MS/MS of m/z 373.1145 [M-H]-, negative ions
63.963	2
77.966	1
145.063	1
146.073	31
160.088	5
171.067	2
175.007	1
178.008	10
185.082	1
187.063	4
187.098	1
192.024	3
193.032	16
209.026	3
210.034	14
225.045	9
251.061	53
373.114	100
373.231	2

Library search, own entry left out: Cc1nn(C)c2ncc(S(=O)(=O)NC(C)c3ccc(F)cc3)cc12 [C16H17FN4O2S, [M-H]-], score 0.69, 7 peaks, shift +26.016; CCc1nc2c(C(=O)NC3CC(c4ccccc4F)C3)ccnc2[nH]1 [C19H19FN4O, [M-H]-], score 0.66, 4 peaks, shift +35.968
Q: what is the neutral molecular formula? C18H19FN4O2S
Note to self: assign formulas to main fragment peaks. 251.061 C10H11N4O2S-, 193.032 C10H9O2S-, 146.073 C8H8N3-
What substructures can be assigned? sulfonamide; benzene ring; pyridine; pyrazole; aryl fluoride
Structure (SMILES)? Cc1nn(C)c2ncc(S(=O)(=O)NC3CC(c4cccc(F)c4)C3)cc12
Instrument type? Bruker timsTOF Pro 2
Which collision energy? 20/40/60 eV combined
Collision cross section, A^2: 194.1
